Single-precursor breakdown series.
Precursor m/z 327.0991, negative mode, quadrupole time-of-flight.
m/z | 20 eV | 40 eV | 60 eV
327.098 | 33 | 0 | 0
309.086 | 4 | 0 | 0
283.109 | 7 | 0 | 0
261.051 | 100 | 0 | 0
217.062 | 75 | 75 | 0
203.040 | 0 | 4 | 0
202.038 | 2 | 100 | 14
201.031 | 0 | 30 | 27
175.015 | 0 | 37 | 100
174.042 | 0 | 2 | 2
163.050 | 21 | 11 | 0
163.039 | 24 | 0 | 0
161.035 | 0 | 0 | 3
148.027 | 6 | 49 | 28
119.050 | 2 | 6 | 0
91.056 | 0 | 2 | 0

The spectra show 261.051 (C12H9N2O5-) as the strongest signal at low energy, with 175.015 (C8H3N2O3-) taking its place at high energy.
- Anyone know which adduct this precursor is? [M-H]-
- Neutral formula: C17H16N2O5
- Can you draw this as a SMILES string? Cn1c(=O)oc2cc(NC(=O)C3C4C=CC(C4)C3C(=O)O)ccc21
- So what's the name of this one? 3-[(3-methyl-2-oxo-2,3-dihydro-1,3-benzoxazol-6-yl)carbamoyl]bicyclo[2.2.1]hept-5-ene-2-carboxylic acid
